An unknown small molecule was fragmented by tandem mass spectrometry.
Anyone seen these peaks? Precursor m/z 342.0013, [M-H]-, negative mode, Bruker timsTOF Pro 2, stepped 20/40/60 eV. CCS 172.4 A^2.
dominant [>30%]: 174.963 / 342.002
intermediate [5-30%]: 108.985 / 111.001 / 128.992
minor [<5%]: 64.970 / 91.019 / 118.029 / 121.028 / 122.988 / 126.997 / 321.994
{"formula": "C14H11ClFNO4S", "smiles": "C(NS(=O)(=O)c1ccc(Cl)cc1F)c1ccc2c(c1)OCO2", "name": "N-[(1,3-dioxaindan-5-yl)methyl]-4-chloro-2-fluorobenzene-1-sulfonamide"}
